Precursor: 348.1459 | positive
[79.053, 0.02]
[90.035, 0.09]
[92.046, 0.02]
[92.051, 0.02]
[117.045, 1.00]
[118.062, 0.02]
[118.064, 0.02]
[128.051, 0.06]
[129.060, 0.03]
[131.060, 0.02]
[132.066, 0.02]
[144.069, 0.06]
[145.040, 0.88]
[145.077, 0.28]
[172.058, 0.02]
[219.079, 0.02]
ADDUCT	[M+H]+
FORMULA	C19H17N5O2
PRECURSOR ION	C19H18N5O2+
RDBE	14
SMILES	CNC(=O)Cn1ccc2ccc(NC(=O)c3ccc4[nH]cnc4c3)cc21
INSTRUMENT	Bruker timsTOF Pro 2
COLLISION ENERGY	60 eV
CCS	186.7
